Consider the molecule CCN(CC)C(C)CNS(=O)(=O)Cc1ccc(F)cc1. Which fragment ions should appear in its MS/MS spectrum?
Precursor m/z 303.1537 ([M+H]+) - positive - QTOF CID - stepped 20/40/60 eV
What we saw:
Small [≤ 5 %] at m/z 166.1034.
Medium [5–30 %] at m/z 83.0305 / 100.1133 [C6H14N+] / 114.1287 [C7H16N+].
Large [> 30 %] at m/z 109.0457 [C7H6F+] / 303.1543 [C14H24FN2O2S+].
Ion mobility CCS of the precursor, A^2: 165.1
